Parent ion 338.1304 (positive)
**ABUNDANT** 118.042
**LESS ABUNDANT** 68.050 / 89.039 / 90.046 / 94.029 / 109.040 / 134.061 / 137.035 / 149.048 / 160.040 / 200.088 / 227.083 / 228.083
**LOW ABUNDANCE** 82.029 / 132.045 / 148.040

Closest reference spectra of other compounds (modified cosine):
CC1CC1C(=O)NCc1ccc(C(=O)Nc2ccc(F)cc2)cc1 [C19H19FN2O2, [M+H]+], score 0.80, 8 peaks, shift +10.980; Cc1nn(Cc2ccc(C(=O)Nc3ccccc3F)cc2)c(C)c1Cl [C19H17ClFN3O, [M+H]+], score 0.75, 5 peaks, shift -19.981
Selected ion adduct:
[M+H]+
Formula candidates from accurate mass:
C19H16FN3O2 (+1.4 ppm), C19H19N3OS (-5.2 ppm), C13H24ClF4NS (-6.8 ppm), C14H22F2NO4P (-6.9 ppm); 58 CHNOPSFCl formulas within 10 ppm
Neutral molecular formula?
C19H16FN3O2
Double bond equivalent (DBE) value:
13
Record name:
N-({4-[(4-fluorophenyl)carbamoyl]phenyl}methyl)-1H-pyrrole-2-carboxamide
In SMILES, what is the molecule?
O=C(Nc1ccc(F)cc1)c1ccc(CNC(=O)c2ccc[nH]2)cc1
Which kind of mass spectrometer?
Bruker timsTOF Pro 2
CE:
40 eV
CCS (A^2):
189.3
